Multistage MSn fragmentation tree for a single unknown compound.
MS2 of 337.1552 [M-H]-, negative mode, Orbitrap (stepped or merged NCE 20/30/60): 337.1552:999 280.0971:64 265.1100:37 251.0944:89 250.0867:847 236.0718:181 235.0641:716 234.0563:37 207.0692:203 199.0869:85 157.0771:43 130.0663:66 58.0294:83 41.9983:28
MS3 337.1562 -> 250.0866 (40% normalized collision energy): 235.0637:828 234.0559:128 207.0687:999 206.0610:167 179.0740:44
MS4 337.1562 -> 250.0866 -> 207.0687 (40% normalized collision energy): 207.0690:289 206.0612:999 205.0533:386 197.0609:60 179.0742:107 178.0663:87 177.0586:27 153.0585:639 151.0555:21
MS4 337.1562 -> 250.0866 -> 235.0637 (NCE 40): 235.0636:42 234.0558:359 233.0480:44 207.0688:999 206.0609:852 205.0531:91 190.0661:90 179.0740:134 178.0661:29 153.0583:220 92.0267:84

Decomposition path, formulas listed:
C20H21N2O3- -(C4H9NO)-> C16H12NO2- -(C2H3O)-> C14H9NO-
C20H21N2O3- -(C4H9NO)-> C16H12NO2- -(CH3)-> C15H9NO2-
Formula	C20H22N2O3
Smiles	COc1cccc(C(CNC(C)=O)c2c[nH]c3ccccc23)c1OC
